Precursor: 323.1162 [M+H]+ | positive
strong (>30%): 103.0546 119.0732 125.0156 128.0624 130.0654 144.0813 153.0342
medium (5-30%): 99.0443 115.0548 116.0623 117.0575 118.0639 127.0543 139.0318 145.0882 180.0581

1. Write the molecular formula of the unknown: C16H19ClN2O3
2. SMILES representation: O=C1CCC(C(=O)N2CCOC(c3ccc(Cl)cc3)C2)CN1
3. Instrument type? Bruker timsTOF Pro 2
4. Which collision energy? 60 eV
5. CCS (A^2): 180.4
